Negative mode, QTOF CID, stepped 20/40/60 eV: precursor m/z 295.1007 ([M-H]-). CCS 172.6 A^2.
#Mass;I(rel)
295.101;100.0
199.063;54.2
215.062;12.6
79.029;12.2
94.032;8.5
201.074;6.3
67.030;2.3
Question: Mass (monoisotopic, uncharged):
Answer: 296.1073
Question: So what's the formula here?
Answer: C16H13FN4O
Question: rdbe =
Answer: 12
Question: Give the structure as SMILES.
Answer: Fc1ccc(Oc2ccc(NCc3cncnc3)nc2)cc1
Question: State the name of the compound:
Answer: 5-(4-fluorophenoxy)-N-[(pyrimidin-5-yl)methyl]pyridin-2-amine
